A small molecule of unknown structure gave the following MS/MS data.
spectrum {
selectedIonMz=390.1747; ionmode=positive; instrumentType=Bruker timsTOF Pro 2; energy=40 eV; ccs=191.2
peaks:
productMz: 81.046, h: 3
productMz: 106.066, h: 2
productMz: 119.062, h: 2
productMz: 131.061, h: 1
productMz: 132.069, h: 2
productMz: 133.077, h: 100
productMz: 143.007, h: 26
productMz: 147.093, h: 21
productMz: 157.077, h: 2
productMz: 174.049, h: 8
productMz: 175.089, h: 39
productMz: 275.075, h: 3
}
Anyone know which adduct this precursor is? [M+H]+. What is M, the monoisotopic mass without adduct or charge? 389.1670. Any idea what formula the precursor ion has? C21H26ClFN3O+. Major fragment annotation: 174.049 C8H10ClFN+; 143.007 C7H5ClF+. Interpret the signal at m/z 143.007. C7H5ClF+. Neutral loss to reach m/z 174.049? C13H16N2O. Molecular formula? C21H25ClFN3O. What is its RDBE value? 10. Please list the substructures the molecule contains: amide; benzene ring; pyrazole; aryl fluoride; aryl chloride. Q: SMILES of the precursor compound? c1(F)ccc(CN(C)C(=O)C2C3CCC2(c2ccnn2C(C)C)C3)c(Cl)c1.
